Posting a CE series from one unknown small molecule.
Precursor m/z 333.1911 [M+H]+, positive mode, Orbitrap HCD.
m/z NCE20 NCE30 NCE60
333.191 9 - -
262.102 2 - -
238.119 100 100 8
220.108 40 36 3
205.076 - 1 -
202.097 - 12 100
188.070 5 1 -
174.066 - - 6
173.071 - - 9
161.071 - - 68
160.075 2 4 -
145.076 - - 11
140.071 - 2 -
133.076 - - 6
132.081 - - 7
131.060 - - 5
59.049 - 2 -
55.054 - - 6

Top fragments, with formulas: 220.108 C11H14N3O2+; 202.097 C11H12N3O+; 161.071 C9H9N2O+; 145.076 C9H9N2+
So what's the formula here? C17H24N4O3
Output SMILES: C1CC12COCCN2C(=O)c1cnn2c1CC(CNC(C)=O)CC2
